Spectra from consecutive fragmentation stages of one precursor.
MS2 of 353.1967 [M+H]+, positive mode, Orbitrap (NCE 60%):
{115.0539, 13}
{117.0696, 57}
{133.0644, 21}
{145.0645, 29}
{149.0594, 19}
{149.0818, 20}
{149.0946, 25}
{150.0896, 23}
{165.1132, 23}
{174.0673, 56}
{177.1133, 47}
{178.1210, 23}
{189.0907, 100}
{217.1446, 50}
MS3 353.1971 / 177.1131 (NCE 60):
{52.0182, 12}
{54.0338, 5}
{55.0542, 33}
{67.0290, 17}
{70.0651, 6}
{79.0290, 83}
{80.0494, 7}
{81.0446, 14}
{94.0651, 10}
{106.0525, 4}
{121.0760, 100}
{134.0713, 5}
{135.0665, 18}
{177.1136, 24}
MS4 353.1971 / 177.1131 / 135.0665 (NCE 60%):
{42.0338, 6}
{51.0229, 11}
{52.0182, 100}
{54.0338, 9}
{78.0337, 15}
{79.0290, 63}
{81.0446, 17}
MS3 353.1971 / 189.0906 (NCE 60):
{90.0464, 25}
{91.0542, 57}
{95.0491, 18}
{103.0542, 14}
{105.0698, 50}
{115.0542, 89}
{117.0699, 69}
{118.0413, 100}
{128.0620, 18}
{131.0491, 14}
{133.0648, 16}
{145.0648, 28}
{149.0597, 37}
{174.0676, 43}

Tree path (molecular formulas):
C20H25N4O2+, minus C11H12O2 gives C9H13N4+, minus C3H6 gives C6H7N4+
C20H25N4O2+, minus C8H12N4 gives C12H13O2+
- Formula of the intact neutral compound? C20H24N4O2
- Identify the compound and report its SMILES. c1nc(N2CCCC2)cc(N2CCCC2c2ccc3c(c2)OCCO3)n1
